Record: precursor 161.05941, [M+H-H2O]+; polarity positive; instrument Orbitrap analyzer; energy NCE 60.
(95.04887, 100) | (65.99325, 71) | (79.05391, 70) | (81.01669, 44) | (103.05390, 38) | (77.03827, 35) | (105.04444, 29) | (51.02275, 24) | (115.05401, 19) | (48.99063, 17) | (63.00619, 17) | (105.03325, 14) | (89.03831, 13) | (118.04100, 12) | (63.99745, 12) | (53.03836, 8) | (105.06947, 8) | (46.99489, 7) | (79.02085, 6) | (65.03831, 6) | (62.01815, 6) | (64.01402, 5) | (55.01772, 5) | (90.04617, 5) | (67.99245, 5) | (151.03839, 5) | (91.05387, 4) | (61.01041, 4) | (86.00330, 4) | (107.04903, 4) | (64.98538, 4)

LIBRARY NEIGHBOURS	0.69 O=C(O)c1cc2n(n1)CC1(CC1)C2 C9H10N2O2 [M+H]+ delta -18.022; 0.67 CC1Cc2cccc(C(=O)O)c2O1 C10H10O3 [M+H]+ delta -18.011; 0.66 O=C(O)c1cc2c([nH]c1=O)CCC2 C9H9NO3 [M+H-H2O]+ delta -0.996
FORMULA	C10H10O3
FRAGMENTS	115.05401 C9H7+, 103.05390 C8H7+, 95.04887 C6H7O+, 79.05391 C6H7+, 77.03827 C6H5+
RDBE	6
SMILES	O=C(O)c1cccc2c1OCC2C
